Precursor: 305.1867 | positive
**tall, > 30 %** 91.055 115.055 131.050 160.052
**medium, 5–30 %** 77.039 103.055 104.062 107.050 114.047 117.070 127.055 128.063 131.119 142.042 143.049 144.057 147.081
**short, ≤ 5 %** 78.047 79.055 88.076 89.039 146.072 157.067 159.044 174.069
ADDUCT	[M+H]+
FORMULA	C17H24N2O3
DIAGNOSTIC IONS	91.055 = benzyl/tropylium; 77.039 = phenyl
SMILES	COc1ccccc1C1CC1C(=O)N1CCN(CCO)CC1
INSTRUMENT	Bruker timsTOF Pro 2
COLLISION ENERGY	60 eV
CCS	174.2
